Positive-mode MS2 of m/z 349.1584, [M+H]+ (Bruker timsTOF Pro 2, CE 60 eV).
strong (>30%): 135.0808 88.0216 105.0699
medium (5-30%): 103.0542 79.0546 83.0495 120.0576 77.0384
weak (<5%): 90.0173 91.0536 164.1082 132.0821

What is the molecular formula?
C18H24N2O3S
Proposed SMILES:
COc1ccc(CCNC(=O)C2CSCN2C(=O)C2CCC2)cc1
